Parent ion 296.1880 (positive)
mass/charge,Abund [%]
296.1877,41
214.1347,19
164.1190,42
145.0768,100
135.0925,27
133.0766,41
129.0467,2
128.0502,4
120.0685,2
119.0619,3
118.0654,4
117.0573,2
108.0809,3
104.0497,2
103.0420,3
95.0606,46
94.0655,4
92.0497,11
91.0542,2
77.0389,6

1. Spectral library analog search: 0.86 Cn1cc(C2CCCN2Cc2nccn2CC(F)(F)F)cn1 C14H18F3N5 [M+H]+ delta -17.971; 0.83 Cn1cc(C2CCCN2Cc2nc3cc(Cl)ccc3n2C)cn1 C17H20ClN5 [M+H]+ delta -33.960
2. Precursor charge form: [M+H]+
3. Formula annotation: C17H21N5
4. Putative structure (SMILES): Cn1cc(C2CCCN2Cc2nc3ccccc3n2C)cn1
5. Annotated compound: 1-methyl-2-{[2-(1-methyl-1H-pyrazol-4-yl)pyrrolidin-1-yl]methyl}-1H-1,3-benzodiazole
6. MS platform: Bruker timsTOF Pro 2
7. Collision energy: 20/40/60 eV combined
8. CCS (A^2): 166.5
